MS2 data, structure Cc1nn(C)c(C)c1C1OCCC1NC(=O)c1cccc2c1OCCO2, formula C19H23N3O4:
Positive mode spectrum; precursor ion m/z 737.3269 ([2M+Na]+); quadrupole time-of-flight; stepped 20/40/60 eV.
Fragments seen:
380.1577 [100%] = C19H23N3NaO4+; 155.1181 [12%] = C8H15N2O+; 248.0924 [10%] = C13H14NO4+; 163.0402 [8%] = C9H7O3+; 178.1340 [2%] = C10H16N3+
CCS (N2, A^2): 260.7
